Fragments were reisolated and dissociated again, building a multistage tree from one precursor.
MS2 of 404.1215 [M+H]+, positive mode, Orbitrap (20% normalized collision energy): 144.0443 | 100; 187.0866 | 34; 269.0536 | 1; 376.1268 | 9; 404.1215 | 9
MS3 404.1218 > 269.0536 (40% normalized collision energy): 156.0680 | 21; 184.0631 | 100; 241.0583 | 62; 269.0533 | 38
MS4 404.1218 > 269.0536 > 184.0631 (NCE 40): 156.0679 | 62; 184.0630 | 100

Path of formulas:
C20H17F3N3O3+ -(C8H9NO)-> C12H8F3N2O2+ -(CF3O)-> C11H8N2O+
formula: C20H16F3N3O3
smiles: C(=O)(c1ccc2cc[nH]c2c1)N1CCNC(=O)C1c1ccc(OC(F)(F)F)cc1
